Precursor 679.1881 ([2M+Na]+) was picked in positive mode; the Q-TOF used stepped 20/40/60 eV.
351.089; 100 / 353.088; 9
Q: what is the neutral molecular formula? C16H16N4O2S. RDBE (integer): 11.
